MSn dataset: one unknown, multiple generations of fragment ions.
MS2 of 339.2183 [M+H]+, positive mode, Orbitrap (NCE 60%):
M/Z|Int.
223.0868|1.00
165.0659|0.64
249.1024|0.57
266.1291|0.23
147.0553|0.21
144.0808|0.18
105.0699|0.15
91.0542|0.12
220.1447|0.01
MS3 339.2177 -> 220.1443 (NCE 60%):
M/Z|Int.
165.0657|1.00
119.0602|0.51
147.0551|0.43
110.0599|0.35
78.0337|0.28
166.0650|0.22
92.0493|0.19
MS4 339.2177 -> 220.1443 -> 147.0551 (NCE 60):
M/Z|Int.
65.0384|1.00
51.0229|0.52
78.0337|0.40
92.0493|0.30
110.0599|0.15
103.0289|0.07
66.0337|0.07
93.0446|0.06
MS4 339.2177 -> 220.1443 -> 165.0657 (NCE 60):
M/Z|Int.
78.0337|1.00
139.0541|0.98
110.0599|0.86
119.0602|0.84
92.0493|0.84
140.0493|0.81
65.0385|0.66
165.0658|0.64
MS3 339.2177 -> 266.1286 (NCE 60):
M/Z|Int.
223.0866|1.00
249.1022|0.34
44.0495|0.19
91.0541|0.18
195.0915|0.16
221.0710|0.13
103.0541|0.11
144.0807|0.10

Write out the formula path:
C20H27N4O+ -(C8H9N)-> C12H18N3O+ -(C4H11N)-> C8H7N2O+
C20H27N4O+ -(C4H11N)-> C16H16N3O+
{"formula": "C20H26N4O", "name": "N,N-DIETHYL-2-(3-PHENYLPIPERAZIN-1-YL)PYRIDINE-3-CARBOXAMIDE", "smiles": "CCN(CC)C(=O)c1cccnc1N1CCNC(c2ccccc2)C1"}
